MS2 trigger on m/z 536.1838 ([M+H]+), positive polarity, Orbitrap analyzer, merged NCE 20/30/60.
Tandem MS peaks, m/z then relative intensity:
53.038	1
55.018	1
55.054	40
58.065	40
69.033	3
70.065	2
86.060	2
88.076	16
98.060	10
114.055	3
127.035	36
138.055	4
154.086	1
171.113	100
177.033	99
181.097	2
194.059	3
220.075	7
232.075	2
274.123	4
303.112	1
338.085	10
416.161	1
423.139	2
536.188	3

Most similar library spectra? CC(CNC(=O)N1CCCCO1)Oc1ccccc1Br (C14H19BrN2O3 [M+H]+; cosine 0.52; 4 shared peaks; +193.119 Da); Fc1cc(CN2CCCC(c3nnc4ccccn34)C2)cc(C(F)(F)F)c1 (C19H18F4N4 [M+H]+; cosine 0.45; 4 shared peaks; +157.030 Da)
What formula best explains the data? C23H29F4N3O5S
Compound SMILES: CCC(NC(=O)C(CS(=O)(=O)CC1CC1)NC(c1ccc(F)cc1)C(F)(F)F)C(=O)C(=O)NC1CC1
